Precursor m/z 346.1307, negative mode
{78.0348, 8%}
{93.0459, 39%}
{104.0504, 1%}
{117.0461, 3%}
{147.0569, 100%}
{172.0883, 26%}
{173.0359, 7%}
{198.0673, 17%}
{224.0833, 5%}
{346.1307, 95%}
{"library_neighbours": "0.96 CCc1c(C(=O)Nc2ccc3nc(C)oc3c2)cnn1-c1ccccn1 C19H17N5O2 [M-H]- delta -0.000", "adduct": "[M-H]-", "formula": "C19H17N5O2", "name": "5-ethyl-N-(3-oxo-2,3-dihydro-1H-isoindol-5-yl)-1-(pyridin-2-yl)-1H-pyrazole-4-carboxamide", "smiles": "CCc1c(C(=O)Nc2ccc3c(c2)C(=O)NC3)cnn1-c1ccccn1", "instrument": "Bruker timsTOF Pro 2", "collision_energy": "20/40/60 eV combined", "ccs": "190.9"}
